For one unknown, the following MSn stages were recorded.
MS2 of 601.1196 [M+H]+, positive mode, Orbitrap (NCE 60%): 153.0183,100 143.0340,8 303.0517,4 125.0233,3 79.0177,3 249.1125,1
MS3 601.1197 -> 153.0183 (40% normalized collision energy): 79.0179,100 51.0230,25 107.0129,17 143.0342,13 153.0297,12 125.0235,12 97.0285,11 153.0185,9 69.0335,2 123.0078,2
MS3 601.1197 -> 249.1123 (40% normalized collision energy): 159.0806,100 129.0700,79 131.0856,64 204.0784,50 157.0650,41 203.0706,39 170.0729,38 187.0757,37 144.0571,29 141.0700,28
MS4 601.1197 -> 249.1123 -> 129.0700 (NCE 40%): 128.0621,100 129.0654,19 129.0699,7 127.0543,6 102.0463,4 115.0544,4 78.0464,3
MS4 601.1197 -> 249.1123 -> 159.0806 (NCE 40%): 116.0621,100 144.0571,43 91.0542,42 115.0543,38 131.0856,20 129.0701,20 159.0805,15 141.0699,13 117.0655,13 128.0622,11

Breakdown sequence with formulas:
C28H25O15+ -(C21H20O11)-> C7H5O4+
1. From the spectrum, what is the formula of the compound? C28H24O15
2. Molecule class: Flavonoids / Flavonoid glycosides
3. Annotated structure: CC1OC(Oc2c(-c3ccc(O)c(O)c3)oc3cc(O)cc(O)c3c2=O)C(O)C(OC(=O)c2cc(O)c(O)c(O)c2)C1O
4. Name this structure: 3''-Galloylquercitrin
